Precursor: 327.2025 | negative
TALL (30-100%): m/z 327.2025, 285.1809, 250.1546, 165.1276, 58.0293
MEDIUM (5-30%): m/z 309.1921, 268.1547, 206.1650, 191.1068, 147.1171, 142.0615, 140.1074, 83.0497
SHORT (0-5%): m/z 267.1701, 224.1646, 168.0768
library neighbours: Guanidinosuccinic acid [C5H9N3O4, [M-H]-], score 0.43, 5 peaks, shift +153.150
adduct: [M-H]-
neutral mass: 328.2111
formula: C15H28N4O4
fragments: 250.1546 C13H20N3O2-, 165.1276 C11H17O-, 58.0293 C2H4NO-
groups: carboxylic acid, amide, alcohol, guanidine
name: Peramivir
smiles: CCC(CC)C(NC(C)=O)C1C(N=C(N)N)CC(C(=O)O)C1O
instrument: Orbitrap ID-X
collision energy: NCE 20
